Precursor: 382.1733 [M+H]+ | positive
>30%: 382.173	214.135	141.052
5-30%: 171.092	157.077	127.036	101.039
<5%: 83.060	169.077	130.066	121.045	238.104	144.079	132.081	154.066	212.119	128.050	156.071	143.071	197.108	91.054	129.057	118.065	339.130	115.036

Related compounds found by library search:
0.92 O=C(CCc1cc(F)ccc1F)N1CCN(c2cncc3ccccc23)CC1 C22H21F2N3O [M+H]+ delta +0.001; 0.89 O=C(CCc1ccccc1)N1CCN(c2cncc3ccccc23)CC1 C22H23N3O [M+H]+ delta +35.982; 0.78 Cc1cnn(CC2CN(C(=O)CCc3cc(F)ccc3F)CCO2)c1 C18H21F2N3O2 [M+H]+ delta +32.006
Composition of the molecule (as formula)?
C22H21F2N3O
Formula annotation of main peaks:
141.052 C8H7F2+, 127.036 C7H5F2+, 101.039 C8H5+
Predicted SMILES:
O=C(CCc1cccc(F)c1F)N1CCN(c2cncc3ccccc23)CC1
Instrument:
Bruker timsTOF Pro 2
Energy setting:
20/40/60 eV combined
Collision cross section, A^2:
180.4
